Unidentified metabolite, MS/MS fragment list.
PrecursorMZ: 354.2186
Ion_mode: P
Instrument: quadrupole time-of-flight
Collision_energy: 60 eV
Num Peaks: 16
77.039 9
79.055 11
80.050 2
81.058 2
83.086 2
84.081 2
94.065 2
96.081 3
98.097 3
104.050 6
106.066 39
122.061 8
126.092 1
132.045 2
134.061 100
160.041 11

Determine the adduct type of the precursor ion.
[M+H]+
Molecular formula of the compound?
C21H27N3O2
SMILES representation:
O=C(c1ccc(NC(=O)c2[nH]c(C)cc2C)c(C)c1)N1CCCC(C)C1
